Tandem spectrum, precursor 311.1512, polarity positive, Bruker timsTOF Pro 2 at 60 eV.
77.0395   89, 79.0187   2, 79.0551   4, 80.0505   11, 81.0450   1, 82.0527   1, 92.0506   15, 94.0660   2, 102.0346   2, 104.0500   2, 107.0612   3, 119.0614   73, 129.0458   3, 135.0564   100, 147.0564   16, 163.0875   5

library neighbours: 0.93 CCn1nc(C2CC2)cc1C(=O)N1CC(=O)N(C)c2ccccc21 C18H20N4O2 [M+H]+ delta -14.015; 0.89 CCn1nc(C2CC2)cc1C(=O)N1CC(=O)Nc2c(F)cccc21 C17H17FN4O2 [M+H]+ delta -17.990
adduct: [M+H]+
candidate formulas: C14H19FN4O3 (-0.6 ppm), C15H23N2O3P (-2.3 ppm), C17H18N4O2 (+3.1 ppm); 32 CHNOPSFCl formulas within 10 ppm
formula: C17H18N4O2
fragments: 147.0564 C8H7N2O+, 135.0564 C7H7N2O+, 119.0614 C7H7N2+, 92.0506 C6H6N+, 77.0395 C6H5+
diagnostic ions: 77.0395 = phenyl
rdbe: 11
smiles: c1cccc2c1NC(=O)CN2C(=O)c1cc(C2CC2)nn1CC
